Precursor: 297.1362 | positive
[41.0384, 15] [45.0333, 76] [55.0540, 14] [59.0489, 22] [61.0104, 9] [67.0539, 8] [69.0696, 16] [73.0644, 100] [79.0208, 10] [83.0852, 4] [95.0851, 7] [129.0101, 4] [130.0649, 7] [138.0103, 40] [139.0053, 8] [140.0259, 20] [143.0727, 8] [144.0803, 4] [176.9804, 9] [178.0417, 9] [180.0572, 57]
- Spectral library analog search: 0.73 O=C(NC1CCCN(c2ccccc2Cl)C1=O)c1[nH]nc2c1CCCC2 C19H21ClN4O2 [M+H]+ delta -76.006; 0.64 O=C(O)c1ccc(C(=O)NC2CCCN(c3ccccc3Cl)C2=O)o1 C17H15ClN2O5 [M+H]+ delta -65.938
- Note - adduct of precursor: [M+H]+
- Candidate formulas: C15H21ClN2O2 (-0.8 ppm), C10H22Cl2N6 (+2.1 ppm), C10H18F2N4O4 (-2.3 ppm); 13 CHNOPSFCl formulas within 5 ppm
- Assigned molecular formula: C15H21ClN2O2
- Output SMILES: COCC(C)C(=O)NC1CCN(c2ccc(Cl)cc2)C1
- Which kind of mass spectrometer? Orbitrap ID-X
- CE: NCE 60
